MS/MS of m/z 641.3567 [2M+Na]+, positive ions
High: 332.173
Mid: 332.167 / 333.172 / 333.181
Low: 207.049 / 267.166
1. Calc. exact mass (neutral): 309.1841
2. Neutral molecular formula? C19H23N3O
3. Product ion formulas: 332.173 C19H23N3NaO+
4. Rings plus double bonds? 10
5. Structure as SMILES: CN(C(=O)NCc1cccc2cccnc12)C(C1CC1)C1CC1
6. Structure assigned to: 3-(dicyclopropylmethyl)-3-methyl-1-[(quinolin-8-yl)methyl]urea
7. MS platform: Bruker timsTOF Pro 2
8. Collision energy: 40 eV
9. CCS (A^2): 250.2
